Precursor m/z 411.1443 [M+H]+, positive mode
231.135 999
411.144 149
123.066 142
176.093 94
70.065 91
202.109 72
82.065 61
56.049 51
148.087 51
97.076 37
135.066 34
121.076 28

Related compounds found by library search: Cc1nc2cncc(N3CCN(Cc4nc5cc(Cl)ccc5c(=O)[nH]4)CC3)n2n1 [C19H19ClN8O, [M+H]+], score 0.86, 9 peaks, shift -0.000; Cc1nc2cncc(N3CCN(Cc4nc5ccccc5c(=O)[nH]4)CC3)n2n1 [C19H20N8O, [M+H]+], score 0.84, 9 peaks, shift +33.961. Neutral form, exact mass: 410.1370. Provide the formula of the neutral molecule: C19H19ClN8O. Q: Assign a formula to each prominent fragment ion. 231.135 C11H15N6+, 202.109 C10H12N5+, 176.093 C8H10N5+, 135.066 C6H7N4+, 97.076 C5H9N2+, 82.065 C5H8N+, 70.065 C4H8N+, 56.049 C3H6N+. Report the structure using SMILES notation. Cc1nc2cncc(N3CCN(Cc4nc5ccc(Cl)cc5c(=O)[nH]4)CC3)n2n1. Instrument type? Orbitrap ID-X. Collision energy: stepped or merged NCE 20/30/60.
